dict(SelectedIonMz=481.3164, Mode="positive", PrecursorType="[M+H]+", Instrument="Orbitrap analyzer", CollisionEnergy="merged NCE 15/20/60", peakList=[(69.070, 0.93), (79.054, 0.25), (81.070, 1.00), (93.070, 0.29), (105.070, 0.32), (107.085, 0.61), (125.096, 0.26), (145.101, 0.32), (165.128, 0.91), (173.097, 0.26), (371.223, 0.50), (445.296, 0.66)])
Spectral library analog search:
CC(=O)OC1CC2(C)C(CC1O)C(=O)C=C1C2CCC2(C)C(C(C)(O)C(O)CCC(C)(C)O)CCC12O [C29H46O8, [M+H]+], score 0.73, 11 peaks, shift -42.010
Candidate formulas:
C22H41N8O2P (+0.2 ppm), C27H44O7 (+0.9 ppm), C28H48O2S2 (-0.9 ppm), C25H46F2O4S (+1.3 ppm), C18H41ClF4N8 (+2.6 ppm); 40 CHNOPSFCl formulas within 5 ppm
Formula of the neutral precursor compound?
C27H44O7
Chemical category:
Steroids and steroid derivatives / Bile acids, alcohols and derivatives
Present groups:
ketone; alcohol; steroid-type tetracycle
Which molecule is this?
20-HYDROXYECDYSONE
Structure, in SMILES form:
CC(C)(O)CCC(O)C(C)(O)C1CCC2(O)C3=CC(=O)C4CC(O)C(O)CC4(C)C3CCC12C
